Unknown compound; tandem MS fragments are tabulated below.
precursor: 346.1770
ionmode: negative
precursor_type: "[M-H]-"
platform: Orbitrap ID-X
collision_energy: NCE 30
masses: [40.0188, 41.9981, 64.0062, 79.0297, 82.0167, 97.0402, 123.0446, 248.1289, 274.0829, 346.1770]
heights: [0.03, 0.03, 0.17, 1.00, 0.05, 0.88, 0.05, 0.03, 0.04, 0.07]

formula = C18H25N3O4
smiles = CCCCOc1ccc(C(C)NC(=O)c2cc(=O)[nH]n2C)cc1OC
